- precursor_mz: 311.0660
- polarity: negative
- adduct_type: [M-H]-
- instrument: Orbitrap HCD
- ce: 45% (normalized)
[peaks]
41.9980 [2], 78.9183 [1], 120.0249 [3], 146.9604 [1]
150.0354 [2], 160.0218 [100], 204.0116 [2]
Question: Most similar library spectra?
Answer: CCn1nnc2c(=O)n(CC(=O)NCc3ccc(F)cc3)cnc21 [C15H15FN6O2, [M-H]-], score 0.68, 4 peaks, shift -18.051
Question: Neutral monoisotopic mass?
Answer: 312.0733
Question: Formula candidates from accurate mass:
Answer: C17H13FN2OS (0.0 ppm), C11H12F4N2O4 (-0.1 ppm), C9H15ClF2N6S (-0.9 ppm); 34 CHNOPSFCl formulas within 5 ppm
Question: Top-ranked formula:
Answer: C17H13FN2OS
Question: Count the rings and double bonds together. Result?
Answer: 12
Question: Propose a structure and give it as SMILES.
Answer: C(=O)(NCc1ccc(F)cc1)c1ccc(-c2ccsc2)nc1
Question: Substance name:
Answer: N-[(4-FLUOROPHENYL)METHYL]-6-(THIOPHEN-3-YL)PYRIDINE-3-CARBOXAMIDE
